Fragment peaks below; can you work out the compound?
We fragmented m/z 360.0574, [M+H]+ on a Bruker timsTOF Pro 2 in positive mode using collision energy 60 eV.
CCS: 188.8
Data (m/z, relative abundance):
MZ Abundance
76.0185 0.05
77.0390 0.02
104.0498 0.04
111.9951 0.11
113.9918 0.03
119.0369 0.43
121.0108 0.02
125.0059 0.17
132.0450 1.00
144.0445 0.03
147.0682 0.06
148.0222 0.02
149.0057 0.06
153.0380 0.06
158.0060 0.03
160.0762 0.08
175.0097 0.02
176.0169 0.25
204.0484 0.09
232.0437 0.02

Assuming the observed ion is [M+H]+, M is 360.0574 - 1.0073 = 359.0501 Da.
Formula: C17H14ClN3O2S, +1.7 ppm, RDBE 12 (one of 130 candidates at 10 ppm).
The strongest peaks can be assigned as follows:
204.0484 C11H10NOS+, loss of C6H5ClN2O
176.0169 C9H6NOS+, loss of C8H9ClN2O
158.0060 C9H4NS+, loss of C8H11ClN2O2
111.9951 C5H3ClN+, loss of C12H12N2O2S
76.0185 C5H2N+, loss of C12H13ClN2O2S
Best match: CCOc1ccc(-c2nc(C(=O)Nc3ccc(Cl)cn3)cs2)cc1 [C17H14ClN3O2S]
